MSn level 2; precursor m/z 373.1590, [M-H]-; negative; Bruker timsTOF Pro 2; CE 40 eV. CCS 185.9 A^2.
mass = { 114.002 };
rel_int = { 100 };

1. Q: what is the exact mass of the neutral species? 374.1664
2. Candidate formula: C20H26N2O3S
3. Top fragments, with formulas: 114.002 C4H4NOS-
4. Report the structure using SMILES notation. O=C(CCn1c(C)csc1=O)N1CCC(CCc2ccc(O)cc2)CC1
